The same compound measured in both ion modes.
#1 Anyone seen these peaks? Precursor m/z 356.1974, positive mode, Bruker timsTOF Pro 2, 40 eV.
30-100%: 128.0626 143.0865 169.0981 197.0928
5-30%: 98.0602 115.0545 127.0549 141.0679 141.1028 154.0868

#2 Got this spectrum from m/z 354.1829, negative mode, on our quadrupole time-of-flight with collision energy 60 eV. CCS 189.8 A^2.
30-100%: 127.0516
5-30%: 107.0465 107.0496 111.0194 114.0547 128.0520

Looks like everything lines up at 355.1901 from 356.1974 as [M+H]+; 355.1902 from 354.1829 as [M-H]- neutral.
{"formula": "C20H25N3O3", "fragments": "from the [M+H]+ precursor, 197.0928 C9H13N2O3+; 169.0981 C8H13N2O2+; 143.0865 C11H11+; 141.1028 C7H13N2O+; 128.0626 C10H8+", "name": "5,5-dimethyl-3-[4-oxo-4-(4-phenyl-1,2,3,6-tetrahydropyridin-1-yl)butyl]imidazolidine-2,4-dione", "smiles": "CC1(C)NC(=O)N(CCCC(=O)N2CC=C(c3ccccc3)CC2)C1=O"}
